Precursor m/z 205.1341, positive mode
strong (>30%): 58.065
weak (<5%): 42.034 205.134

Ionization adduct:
[M+H]+
Which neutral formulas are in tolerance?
C12H16N2O (+2.7 ppm), C9H17FN2O2 (-2.9 ppm)
MolecularFormula:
C12H16N2O
Top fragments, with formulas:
58.065 C3H8N+
What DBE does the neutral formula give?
6
Candidate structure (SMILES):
CN1CC2CC(C1)c1cccc(=O)n1C2
Molecule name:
N-Methylcytisine
Producer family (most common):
Fabaceae
Which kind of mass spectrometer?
Orbitrap ID-X
Which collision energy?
NCE 60
